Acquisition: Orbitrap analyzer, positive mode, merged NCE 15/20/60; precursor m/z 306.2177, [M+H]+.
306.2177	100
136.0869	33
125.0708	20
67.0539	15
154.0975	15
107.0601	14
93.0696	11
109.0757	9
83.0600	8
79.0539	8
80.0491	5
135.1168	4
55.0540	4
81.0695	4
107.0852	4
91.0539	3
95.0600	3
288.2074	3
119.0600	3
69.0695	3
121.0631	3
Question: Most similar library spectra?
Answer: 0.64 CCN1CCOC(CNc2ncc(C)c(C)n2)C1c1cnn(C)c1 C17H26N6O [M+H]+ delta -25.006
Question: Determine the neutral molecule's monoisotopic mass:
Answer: 305.2103
Question: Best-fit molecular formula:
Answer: C17H27N3O2
Question: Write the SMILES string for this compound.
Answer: Cn1nccc1C1(O)CN(C(=O)CCCC2CCCCC2)C1
